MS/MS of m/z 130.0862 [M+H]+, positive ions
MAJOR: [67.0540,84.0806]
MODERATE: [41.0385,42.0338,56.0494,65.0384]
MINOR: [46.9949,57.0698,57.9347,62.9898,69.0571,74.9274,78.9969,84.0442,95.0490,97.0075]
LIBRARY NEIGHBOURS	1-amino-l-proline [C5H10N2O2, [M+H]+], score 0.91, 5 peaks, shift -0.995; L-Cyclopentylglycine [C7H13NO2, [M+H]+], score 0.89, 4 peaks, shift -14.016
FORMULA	C6H11NO2
CLASS	Amino acids, peptides, and analogues
NP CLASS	Amino acids and Peptides > Small peptides > Aminoacids
NAME	cycloleucine
SMILES	NC1(C(=O)O)CCCC1
REPORTED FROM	Streptomyces hydrogenans
INSTRUMENT	Orbitrap ID-X
COLLISION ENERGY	NCE 60%
